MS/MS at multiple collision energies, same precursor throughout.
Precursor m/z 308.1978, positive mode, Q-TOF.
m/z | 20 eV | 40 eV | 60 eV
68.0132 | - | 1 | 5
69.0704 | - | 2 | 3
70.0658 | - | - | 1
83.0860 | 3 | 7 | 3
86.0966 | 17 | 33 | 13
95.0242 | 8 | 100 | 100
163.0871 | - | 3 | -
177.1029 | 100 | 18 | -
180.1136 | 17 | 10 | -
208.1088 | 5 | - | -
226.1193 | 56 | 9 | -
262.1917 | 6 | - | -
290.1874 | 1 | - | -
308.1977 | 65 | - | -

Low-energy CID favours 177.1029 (C10H13N2O+), whereas high-energy CID favours 95.0242 (C4H3N2O+).
Q: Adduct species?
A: [M+H]+
Q: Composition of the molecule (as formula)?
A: C16H25N3O3
Q: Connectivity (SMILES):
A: CC(C)(C)C(NC(=O)c1cnn(C2CCCCC2)c1)C(=O)O
